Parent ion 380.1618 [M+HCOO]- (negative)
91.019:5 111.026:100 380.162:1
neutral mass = 335.1645
formula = C17H22FN3O3
fragments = 111.026 C6H4FO-; 91.019 C6H3O-
smiles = Cc1noc(C)c1CC(C)NC(=O)NCCOc1cccc(F)c1
instrument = Bruker timsTOF Pro 2
collision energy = 20/40/60 eV combined
ccs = 192.3
